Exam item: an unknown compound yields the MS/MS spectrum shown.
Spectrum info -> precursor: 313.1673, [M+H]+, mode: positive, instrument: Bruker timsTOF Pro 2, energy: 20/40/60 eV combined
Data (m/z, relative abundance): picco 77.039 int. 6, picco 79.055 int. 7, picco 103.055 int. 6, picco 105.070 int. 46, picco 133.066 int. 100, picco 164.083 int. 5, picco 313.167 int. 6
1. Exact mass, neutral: 312.1586
2. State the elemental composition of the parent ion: C17H21N4O2+
3. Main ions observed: 164.083 C8H10N3O+, 133.066 C9H9O+, 105.070 C8H9+, 103.055 C8H7+, 77.039 C6H5+
4. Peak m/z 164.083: C8H10N3O+
5. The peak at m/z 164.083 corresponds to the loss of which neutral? C9H11NO
6. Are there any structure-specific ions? 77.039 = phenyl
7. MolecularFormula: C17H20N4O2
8. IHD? 10
9. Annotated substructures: amide; lactam; benzene ring; pyrazole
10. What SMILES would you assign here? Cc1cccc(C(=O)NC2CCN(c3cnn(C)c3)C2=O)c1C
11. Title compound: 2,3-dimethyl-N-[1-(1-methyl-1H-pyrazol-4-yl)-2-oxopyrrolidin-3-yl]benzamide
